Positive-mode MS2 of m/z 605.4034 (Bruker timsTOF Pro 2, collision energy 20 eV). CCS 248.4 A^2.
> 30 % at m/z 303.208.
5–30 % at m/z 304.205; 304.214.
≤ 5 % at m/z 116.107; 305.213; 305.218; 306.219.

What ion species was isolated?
[2M+H]+
Suggest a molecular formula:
C18H26N2O2
Compound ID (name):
(3R)-3-(hydroxymethyl)-N-[(1RS,3SR)-3-phenylcyclopentyl]piperidine-1-carboxamide
Annotated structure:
O=C(NC1CCC(c2ccccc2)C1)N1CCCC(CO)C1
